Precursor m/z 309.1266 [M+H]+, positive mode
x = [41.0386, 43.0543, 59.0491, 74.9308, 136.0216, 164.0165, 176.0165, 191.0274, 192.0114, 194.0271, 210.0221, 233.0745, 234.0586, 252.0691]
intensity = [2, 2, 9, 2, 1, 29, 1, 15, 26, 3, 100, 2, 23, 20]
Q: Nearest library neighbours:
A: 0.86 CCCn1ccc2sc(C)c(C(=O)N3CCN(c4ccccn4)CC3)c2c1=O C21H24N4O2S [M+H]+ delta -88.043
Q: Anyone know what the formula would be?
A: C15H20N2O3S
Q: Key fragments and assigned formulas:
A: 234.0586 C12H12NO2S+, 194.0271 C9H8NO2S+, 192.0114 C9H6NO2S+, 191.0274 C9H7N2OS+, 164.0165 C8H6NOS+, 59.0491 C3H7O+
Q: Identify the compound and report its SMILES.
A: CCCn1ccc2sc(C)c(C(=O)NCCOC)c2c1=O
Q: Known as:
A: N-(2-METHOXYETHYL)-2-METHYL-4-OXO-5-PROPYL-4H,5H-THIENO[3,2-C]PYRIDINE-3-CARBOXAMIDE
Q: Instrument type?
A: Orbitrap ID-X
Q: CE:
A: NCE 60%
